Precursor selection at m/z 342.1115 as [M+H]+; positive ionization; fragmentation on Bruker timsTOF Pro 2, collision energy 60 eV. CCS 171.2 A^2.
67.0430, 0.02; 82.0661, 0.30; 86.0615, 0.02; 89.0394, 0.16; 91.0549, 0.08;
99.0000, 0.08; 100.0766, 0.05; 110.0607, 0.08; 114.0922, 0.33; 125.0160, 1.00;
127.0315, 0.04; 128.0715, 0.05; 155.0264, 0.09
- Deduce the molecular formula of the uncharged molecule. C16H20ClNO5
- Annotate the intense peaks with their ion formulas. 125.0160 C7H6Cl+; 114.0922 C6H12NO+; 82.0661 C5H8N+
- Is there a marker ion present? 125.0160 = chlorobenzyl; 91.0549 = benzyl/tropylium
- Give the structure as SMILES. COCC1(C(=O)O)CCCN1C(=O)Cc1c(Cl)cccc1OC
